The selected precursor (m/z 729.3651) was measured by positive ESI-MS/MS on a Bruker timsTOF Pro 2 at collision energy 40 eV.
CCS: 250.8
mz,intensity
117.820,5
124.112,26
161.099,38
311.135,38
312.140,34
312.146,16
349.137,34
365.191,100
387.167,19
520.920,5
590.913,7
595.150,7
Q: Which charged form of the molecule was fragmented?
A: [2M+H]+
Q: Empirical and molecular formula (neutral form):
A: C22H24N2O3
Q: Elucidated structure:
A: c12cc(C(=O)NCc3ccccc3OCC3CC3)ccc1C(C)(C)C(=O)N2
Q: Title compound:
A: N-{[2-(cyclopropylmethoxy)phenyl]methyl}-3,3-dimethyl-2-oxo-2,3-dihydro-1H-indole-6-carboxamide
